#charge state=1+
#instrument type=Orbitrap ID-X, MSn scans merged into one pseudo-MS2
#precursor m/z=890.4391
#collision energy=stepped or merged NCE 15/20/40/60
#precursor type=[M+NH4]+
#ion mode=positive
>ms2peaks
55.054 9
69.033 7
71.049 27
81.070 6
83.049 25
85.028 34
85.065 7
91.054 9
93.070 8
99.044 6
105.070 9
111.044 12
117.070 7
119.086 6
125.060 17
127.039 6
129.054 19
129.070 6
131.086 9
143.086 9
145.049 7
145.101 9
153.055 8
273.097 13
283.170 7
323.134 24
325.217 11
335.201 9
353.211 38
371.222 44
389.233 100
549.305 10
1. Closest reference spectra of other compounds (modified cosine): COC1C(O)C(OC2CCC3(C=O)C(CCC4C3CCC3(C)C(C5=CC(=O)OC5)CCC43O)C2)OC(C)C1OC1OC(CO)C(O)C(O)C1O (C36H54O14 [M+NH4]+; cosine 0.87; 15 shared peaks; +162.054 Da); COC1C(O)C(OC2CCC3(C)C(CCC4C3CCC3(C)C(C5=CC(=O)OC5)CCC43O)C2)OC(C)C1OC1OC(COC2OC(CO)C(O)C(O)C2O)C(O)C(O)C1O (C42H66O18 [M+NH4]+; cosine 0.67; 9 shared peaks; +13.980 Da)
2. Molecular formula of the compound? C42H64O19
3. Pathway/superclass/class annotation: Terpenoids / Steroids
4. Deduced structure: COC1C(O)C(OC2CCC3(C=O)C(CCC4C3CCC3(C)C(C5=CC(=O)OC5)CCC43O)C2)OC(C)C1OC1OC(COC2OC(CO)C(O)C(O)C2O)C(O)C(O)C1O
5. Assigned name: Thevetin A
6. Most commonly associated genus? Thevetia
